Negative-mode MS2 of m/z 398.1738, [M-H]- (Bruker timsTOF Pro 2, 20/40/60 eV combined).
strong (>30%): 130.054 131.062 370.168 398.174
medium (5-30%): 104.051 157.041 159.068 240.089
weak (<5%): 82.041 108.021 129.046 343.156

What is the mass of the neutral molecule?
399.1808
Proposed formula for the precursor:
C22H20N7O-
Can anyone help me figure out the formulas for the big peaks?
159.068 C8H7N4-, 104.051 C7H6N-
Composition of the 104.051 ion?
C7H6N-
Which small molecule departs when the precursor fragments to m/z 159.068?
C14H13N3O
Give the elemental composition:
C22H21N7O
Rings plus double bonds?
16
Detected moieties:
amide, benzene ring, pyrazole
Compound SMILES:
c1ccc2c(c1)CCCC2n1nccc1NC(=O)Cc1ccc(-n2cnnn2)cc1
